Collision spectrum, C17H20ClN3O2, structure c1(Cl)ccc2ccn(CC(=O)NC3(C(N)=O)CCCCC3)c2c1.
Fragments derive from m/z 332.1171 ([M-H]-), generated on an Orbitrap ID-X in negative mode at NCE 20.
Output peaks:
BEGIN PEAKS
mz 167.0819 abund 23
mz 190.0058 abund 2
mz 314.1059 abund 7
mz 332.1167 abund 100
END PEAKS
